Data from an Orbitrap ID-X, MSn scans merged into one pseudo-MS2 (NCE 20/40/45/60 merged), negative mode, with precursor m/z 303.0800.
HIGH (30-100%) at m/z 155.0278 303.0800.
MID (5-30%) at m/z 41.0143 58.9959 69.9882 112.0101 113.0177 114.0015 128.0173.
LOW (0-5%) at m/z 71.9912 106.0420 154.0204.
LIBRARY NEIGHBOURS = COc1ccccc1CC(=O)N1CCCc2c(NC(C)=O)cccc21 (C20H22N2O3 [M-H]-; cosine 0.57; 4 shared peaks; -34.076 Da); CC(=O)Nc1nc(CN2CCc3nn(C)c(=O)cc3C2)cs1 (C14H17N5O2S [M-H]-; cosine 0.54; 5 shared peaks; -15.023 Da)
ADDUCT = [M-H]-
FORMULA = C15H16N2O3S
SMILES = COc1ccc(CC(=O)Nc2nc(C)c(C(C)=O)s2)cc1
